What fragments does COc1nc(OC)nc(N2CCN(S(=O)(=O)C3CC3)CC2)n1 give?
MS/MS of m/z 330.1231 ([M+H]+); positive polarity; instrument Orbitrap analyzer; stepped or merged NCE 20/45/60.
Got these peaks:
> 30 %: 330.123
5–30 %: 155.056,157.072,169.072,170.080,171.088,183.088,210.099,224.114
≤ 5 %: 83.060,156.077,197.103,198.111,225.122
